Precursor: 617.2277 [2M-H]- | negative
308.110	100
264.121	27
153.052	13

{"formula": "C16H17F2NO3", "precursor_ion": "C32H33F4N2O6-", "fragments": "308.110 C16H16F2NO3-, 153.052 C9H7F2-", "smiles": "O=C(O)C1CCCN(C(=O)C2CC2c2ccc(F)c(F)c2)C1", "name": "(3S)-1-[2-(3,4-difluorophenyl)cyclopropanecarbonyl]piperidine-3-carboxylic acid", "instrument": "Bruker timsTOF Pro 2", "collision_energy": "stepped 20/40/60 eV", "ccs": "236.6"}
